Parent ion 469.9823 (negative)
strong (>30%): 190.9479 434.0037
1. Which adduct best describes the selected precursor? [M+Cl]-
2. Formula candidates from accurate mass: C11H12Cl2N9O4P (+0.5 ppm), C17H19Cl2NO4S2 (-0.8 ppm), C12H19Cl2F4NO3S2 (+2.2 ppm), C18H14ClF4NOS2 (-2.9 ppm); 153 CHNOPSFCl formulas within 5 ppm
3. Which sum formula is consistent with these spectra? C17H19Cl2NO4S2
4. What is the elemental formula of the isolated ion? C17H19Cl3NO4S2-
5. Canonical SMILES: c1(CSCCNS(=O)(=O)c2ccc(OC)c(OC)c2)ccc(Cl)cc1Cl
6. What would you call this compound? N-{2-[(2,4-dichlorobenzyl)sulfanyl]ethyl}-3,4-dimethoxybenzenesulfonamide
7. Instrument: Orbitrap ID-X
8. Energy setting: NCE 15/20/60 merged
